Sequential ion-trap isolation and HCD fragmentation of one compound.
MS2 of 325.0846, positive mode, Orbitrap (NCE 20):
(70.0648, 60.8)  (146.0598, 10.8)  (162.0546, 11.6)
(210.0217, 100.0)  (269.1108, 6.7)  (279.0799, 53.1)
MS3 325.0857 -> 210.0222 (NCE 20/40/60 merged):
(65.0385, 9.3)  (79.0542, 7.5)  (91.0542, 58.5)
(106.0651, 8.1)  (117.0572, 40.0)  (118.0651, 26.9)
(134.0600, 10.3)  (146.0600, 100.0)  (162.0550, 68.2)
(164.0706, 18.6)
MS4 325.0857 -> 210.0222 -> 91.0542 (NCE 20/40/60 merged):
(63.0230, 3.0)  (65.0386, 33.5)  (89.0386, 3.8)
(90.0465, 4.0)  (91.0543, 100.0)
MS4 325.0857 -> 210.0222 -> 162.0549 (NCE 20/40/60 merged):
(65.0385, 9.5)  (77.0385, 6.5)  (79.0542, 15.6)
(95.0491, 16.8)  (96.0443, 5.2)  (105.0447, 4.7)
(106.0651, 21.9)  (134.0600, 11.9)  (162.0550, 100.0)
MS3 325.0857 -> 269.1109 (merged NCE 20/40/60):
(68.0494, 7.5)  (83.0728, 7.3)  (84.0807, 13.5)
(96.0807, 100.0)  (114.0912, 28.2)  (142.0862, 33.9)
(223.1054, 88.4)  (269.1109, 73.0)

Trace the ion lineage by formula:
C14H17N2O5S+ -(C5H9NO2)-> C9H8NO3S+ -(C2HNO3S)-> C7H7+
C14H17N2O5S+ -(C5H9NO2)-> C9H8NO3S+ -(OS)-> C9H8NO2+
Adduct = [M+H]+
Formula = C14H16N2O5S
Smiles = CN1C(=O)Cc2cc(S(=O)(=O)N3CCCC3C(=O)O)ccc21
